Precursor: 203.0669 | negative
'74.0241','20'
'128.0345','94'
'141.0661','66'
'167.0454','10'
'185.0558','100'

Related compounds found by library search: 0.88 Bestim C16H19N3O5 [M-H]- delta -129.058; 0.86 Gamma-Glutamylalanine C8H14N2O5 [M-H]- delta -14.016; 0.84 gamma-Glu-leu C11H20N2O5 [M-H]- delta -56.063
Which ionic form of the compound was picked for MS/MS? [M-H]-
Formulas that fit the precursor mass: C10H17ClS (+1.1 ppm), C7H12N2O5 (-2.2 ppm), C13H10F2 (-4.3 ppm), C8H13FN2OS (+4.5 ppm)
What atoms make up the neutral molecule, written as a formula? C7H12N2O5
What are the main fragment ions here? 185.0558 C7H9N2O4-, 141.0661 C6H9N2O2-, 128.0345 C5H6NO3-
From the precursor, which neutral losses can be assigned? H2O (water) to 185.0558, C2H5NO2 (glycine) to 128.0345
Which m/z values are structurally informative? 74.0241 = glycinate
Is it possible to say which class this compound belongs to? Carboxylic acids and derivatives
NP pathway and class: Amino acids and Peptides; Small peptides; Dipeptides
Report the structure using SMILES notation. NC(CCC(=O)NCC(=O)O)C(=O)O
Identity: gamma-Glu-Gly
Documented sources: Dietes robinsoniana, Dietes iridioides, Dietes bicolor, among others
Instrument: Orbitrap ID-X
Energy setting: NCE 20
